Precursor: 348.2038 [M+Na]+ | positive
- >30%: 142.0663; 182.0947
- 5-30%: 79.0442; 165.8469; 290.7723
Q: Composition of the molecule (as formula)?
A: C20H27N3O
Q: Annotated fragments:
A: 182.0947 C11H13NNa+; 142.0663 C10H8N+
Q: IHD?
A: 9
Q: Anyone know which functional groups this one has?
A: amide, benzene ring, pyrazole
Q: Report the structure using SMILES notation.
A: CCCc1cc(C(=O)N(CCC)C2CCc3ccccc3C2)[nH]n1
Q: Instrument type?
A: Bruker timsTOF Pro 2
Q: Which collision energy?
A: 60 eV
Q: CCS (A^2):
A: 192.3
